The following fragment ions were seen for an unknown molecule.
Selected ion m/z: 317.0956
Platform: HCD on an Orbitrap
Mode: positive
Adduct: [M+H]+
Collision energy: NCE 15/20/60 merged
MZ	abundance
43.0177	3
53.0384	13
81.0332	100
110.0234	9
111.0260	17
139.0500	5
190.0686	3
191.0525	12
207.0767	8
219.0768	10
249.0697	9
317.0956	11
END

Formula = C16H16N2O3S
Groups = amide, furan, thiophene
Smiles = Cc1oncc1C(=O)N(CCc1cccs1)Cc1ccoc1
